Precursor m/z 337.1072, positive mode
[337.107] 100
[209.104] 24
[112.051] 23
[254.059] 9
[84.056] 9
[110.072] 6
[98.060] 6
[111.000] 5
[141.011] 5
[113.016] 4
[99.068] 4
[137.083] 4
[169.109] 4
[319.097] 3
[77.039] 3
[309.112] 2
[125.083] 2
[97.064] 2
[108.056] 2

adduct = [M+H]+
formula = C15H17ClN4O3
fragments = 254.059 C12H13ClNO3+; 141.011 C7H6ClO+; 113.016 C6H6Cl+; 112.051 C4H6N3O+; 111.000 C6H4Cl+; 110.072 C5H8N3+; 98.060 C5H8NO+; 84.056 C3H6N3+
diagnostic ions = 77.039 = phenyl
groups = amide; benzene ring; morpholine; aryl chloride
smiles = Cn1cnnc1C1CN(C(=O)COc2ccccc2Cl)CCO1
instrument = Bruker timsTOF Pro 2
collision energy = 20/40/60 eV combined
